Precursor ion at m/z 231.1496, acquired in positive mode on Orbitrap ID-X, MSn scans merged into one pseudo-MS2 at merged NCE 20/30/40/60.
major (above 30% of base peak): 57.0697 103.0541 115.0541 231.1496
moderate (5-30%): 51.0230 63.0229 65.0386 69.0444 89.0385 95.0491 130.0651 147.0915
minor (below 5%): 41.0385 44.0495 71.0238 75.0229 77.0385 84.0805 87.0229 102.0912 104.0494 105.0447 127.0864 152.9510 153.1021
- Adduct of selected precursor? [M+H]+
- Formula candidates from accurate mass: C14H18N2O (+1.8 ppm), C11H19FN2O2 (-3.2 ppm)
- Suggest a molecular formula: C14H18N2O
- Annotated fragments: 147.0915 C9H11N2+; 130.0651 C9H8N+; 115.0541 C9H7+; 103.0541 C8H7+; 95.0491 C6H7O+; 89.0385 C7H5+; 65.0386 C5H5+; 57.0697 C4H9+
- Detected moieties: amide, benzene ring
- Molecular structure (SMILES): CC(C)(C)C(=O)N1N=CCC1c1ccccc1
